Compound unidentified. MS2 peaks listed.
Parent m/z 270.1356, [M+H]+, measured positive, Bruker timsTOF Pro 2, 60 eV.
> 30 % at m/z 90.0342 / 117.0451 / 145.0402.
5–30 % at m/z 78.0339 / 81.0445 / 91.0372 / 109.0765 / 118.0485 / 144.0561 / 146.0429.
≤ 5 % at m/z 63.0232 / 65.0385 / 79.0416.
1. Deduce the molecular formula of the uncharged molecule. C14H15N5O
2. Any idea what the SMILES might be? c1c(C(=O)NCCCn2cccn2)nc2ccccn12
3. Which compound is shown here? N-[3-(1H-pyrazol-1-yl)propyl]imidazo[1,2-a]pyridine-2-carboxamide
